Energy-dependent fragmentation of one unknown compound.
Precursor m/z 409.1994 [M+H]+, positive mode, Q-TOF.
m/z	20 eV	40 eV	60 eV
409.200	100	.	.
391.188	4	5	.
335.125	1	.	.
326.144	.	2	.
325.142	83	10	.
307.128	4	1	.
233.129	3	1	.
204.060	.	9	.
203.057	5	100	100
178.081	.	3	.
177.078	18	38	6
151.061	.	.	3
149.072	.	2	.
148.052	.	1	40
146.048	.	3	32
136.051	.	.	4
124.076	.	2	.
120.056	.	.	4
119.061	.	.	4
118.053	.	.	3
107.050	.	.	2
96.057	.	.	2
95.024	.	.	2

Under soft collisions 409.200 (C21H25N6O3+) leads; under hard collisions 203.057 (C9H7N4O2+) leads.
- Dominant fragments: 325.142 C16H17N6O2+; 203.057 C9H7N4O2+; 177.078 C8H9N4O+
- Chemical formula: C21H24N6O3
- Connectivity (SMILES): Cc1ccc(NC(=O)C(C)(C)C)cc1NC(=O)c1cnn(-c2ccc(=O)[nH]n2)c1C
